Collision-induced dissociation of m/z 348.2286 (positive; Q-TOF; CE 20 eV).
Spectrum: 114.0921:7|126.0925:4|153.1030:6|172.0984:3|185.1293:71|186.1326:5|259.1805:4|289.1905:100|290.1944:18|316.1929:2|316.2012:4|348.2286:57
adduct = [M+H]+
formula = C19H29N3O3
smiles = CNC(=O)C1(COC)CCCN1CC(=O)N(C)Cc1ccccc1C
